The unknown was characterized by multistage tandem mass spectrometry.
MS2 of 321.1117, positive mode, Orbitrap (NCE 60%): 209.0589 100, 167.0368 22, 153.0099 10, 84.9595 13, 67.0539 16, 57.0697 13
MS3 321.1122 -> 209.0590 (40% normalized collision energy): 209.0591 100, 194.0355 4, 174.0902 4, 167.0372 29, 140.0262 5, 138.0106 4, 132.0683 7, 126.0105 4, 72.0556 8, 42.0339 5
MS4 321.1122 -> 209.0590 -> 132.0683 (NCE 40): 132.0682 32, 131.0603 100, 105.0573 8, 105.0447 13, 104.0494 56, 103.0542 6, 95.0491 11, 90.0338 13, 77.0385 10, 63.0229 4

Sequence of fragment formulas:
C15H18ClN4O2+ -(C6H8O2)-> C9H10ClN4+
{"adduct": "[M+H]+", "formula": "C15H17ClN4O2", "smiles": "Cn1nc(-c2ccccc2Cl)nc1NC(=O)C1CCOCC1"}
